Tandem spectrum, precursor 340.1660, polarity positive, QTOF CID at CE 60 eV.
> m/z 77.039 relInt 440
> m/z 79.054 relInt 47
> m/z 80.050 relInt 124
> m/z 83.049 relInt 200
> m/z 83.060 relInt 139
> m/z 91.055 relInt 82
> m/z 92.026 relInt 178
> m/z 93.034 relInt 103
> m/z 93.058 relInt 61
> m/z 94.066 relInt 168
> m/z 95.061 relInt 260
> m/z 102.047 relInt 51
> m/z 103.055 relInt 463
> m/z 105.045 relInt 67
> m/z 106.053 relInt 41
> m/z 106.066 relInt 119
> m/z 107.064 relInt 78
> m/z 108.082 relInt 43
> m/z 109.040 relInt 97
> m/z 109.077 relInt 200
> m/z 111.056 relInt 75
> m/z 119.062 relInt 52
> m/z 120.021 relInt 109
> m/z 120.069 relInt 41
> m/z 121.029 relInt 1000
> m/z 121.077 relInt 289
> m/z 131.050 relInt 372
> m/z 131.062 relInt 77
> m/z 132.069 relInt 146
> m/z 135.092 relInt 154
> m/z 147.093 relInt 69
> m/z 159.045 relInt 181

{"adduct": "[M+H]+", "neutral_mass": "339.1583", "candidate_formulas": "C19H21N3O3 (+1.3 ppm), C19H24ClF2N (+6.5 ppm), C19H21F4N (-6.7 ppm), C17H20F3N3O (+8.5 ppm); 45 CHNOPSFCl formulas within 10 ppm", "formula": "C19H21N3O3", "fragments": "131.050 C9H7O+, 121.077 C7H9N2+, 121.029 C7H5O2+, 109.077 C6H9N2+, 103.055 C8H7+, 95.061 C5H7N2+, 83.049 C5H7O+, 77.039 C6H5+", "diagnostic_ions": "77.039 = phenyl", "rdbe": "11", "name": "N-[2-(1-methyl-1H-pyrazol-5-yl)oxan-4-yl]-4-(prop-2-yn-1-yloxy)benzamide", "smiles": "C#CCOc1ccc(C(=O)NC2CCOC(c3ccnn3C)C2)cc1"}
